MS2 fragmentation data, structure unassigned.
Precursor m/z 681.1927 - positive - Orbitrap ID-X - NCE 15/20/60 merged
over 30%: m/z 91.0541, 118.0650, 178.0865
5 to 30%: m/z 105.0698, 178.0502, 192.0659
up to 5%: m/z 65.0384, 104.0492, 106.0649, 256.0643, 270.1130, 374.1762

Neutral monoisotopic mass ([M+H]+): 681.1927 - 1.0073 = 680.1854 Da
Elemental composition C34H36N2O9S2 (-1.2 ppm, RDBE 18), picked from 669 formulas within 5 ppm.
Fragment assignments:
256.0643 C11H14NO4S+, loss of C23H23NO5S
178.0865 C10H12NO2+, loss of C24H25NO7S2
118.0650 C8H8N+, loss of C26H29NO9S2
105.0698 C8H9+, loss of C26H28N2O9S2
91.0541 C7H7+, loss of C27H30N2O9S2; benzyl/tropylium
Everything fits PTP1B-IN-2, C34H36N2O9S2, SMILES COC(=O)CN(c1ccc(CN(c2ccc(OCc3ccc(C)cc3)c(C(=O)OC)c2)S(=O)(=O)Cc2ccccc2)cc1)S(C)(=O)=O.
